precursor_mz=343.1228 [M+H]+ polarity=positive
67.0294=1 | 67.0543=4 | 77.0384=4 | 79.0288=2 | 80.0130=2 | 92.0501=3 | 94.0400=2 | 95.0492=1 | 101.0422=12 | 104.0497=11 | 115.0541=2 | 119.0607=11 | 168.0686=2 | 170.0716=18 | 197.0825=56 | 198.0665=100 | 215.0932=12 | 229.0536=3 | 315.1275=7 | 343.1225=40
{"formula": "C17H18N4O2S", "precursor_ion": "C17H19N4O2S+", "fragments": "315.1275 C16H19N4OS+, 197.0825 C11H9N4+, 101.0422 C5H9S+", "rdbe": "11", "smiles": "c1ccc(-c2nnc3ccc(SC(CCCC)C(=O)O)nn23)cc1", "name": "2-({3-phenyl-[1,2,4]triazolo[4,3-b]pyridazin-6-yl}sulfanyl)hexanoic acid", "instrument": "Bruker timsTOF Pro 2", "collision_energy": "20/40/60 eV combined", "ccs": "179.5"}
